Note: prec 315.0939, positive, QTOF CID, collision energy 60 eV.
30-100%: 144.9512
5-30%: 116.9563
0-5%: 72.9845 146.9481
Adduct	[M+H]+
Neutral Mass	314.0856
Formula	C14H19ClN2O2S
Smiles	C(C(C)C)C1C(=O)NCCCN1C(=O)c1cc(Cl)cs1
